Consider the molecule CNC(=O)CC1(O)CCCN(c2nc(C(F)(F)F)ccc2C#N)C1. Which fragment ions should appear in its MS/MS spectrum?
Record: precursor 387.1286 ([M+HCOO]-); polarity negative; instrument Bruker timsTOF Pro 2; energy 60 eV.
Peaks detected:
tall (over 30%)	151.0117 180.0371 200.0449
medium (5 to 30%)	171.0172 185.0331 186.0277 212.0421 214.0973 268.0721
short (up to 5%)	160.0393 266.0969
